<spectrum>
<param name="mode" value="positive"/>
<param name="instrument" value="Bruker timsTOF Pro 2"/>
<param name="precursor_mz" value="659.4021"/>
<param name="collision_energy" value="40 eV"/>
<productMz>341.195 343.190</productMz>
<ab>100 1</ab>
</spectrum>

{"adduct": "[2M+Na]+", "formula": "C17H26N4O2", "fragments": "341.195 C17H26N4NaO2+", "rdbe": "7"}
